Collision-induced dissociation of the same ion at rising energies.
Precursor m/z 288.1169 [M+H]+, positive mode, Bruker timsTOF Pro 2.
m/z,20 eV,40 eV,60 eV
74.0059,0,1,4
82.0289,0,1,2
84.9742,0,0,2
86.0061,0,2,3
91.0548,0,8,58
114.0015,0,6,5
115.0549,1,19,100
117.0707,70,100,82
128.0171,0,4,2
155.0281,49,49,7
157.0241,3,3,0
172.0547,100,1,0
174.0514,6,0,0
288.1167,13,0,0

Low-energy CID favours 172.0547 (C6H10N3OS+), whereas high-energy CID favours 115.0549 (C9H7+).
Question: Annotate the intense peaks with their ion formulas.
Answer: 172.0547 C6H10N3OS+, 155.0281 C6H7N2OS+, 117.0707 C9H9+, 115.0549 C9H7+, 91.0548 C7H7+
Question: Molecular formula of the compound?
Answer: C15H17N3OS
Question: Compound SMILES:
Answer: CNc1snc(C)c1C(=O)NC1CCc2ccccc21
